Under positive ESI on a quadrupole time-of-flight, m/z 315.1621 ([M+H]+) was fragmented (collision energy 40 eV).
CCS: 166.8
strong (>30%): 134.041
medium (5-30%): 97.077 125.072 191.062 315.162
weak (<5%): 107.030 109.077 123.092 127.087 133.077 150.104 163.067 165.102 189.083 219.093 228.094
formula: C17H19FN4O
groups: secondary amine; nitrile; benzene ring; pyrazole; aryl fluoride
smiles: Cc1nn(C)cc1C1OCCC1NCc1cc(C#N)ccc1F
